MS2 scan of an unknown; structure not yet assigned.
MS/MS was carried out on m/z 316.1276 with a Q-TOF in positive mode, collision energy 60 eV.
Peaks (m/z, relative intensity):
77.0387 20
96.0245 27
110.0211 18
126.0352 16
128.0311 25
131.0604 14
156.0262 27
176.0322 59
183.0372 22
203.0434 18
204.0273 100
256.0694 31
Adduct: [M+H]+
Precursor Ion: C14H17F3N3O2+
Formula: C14H16F3N3O2
Groups: amide, primary amine, pyridine, pyrrolidine, trifluoromethyl
Smiles: NC12CCC1CN(C(=O)c1cccn(CC(F)(F)F)c1=O)C2
